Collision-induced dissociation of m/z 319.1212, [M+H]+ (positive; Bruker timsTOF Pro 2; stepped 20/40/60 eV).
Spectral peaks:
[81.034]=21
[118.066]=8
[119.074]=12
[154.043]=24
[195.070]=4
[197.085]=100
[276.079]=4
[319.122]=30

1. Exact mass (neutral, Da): 318.1135
2. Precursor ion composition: C17H20ClN2O2+
3. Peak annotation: 197.085 C10H14ClN2+; 154.043 C8H9ClN+; 119.074 C8H9N+; 118.066 C8H8N+; 81.034 C5H5O+
4. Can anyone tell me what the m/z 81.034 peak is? C5H5O+
5. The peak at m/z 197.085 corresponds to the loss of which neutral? C7H6O2
6. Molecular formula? C17H19ClN2O2
7. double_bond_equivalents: 9
8. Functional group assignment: amide, aniline nitrogen, benzene ring, piperazine, furan, aryl chloride
9. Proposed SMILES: O=C(CCc1ccco1)N1CCN(c2ccc(Cl)cc2)CC1
